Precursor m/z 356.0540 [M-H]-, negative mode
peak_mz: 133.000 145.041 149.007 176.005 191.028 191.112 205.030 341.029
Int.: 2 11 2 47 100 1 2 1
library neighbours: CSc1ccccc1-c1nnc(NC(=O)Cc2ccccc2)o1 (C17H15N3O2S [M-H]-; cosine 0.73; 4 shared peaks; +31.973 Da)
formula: C17H15N3O2S2
fragments: 191.028 C9H7N2OS-; 176.005 C8H4N2OS-
groups: amide, methoxy, thioether, benzene ring
smiles: COc1cccc(-c2nsc(NC(=O)c3ccccc3SC)n2)c1
instrument: Bruker timsTOF Pro 2
collision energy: 40 eV
ccs: 188.9
